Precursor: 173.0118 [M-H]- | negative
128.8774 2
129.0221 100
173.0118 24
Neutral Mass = 174.0196
Formula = C6H7ClN2O2
Precursor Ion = C6H6ClN2O2-
Fragments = 129.0221 C5H6ClN2-
Smiles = Cc1c(Cl)cnn1CC(=O)O
Instrument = Orbitrap ID-X
Collision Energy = stepped or merged NCE 15/20/60
